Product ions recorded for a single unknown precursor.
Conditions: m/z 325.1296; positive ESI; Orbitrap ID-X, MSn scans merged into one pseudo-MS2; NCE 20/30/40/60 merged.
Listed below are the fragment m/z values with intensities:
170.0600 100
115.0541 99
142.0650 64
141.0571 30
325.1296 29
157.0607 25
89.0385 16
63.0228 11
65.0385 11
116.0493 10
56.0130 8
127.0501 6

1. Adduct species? [M+H]+
2. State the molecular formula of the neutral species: C17H16N4O3
3. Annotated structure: O=C(c1ccc(-n2cccc2)cc1)N1CC(N2C(=O)CNC2=O)C1
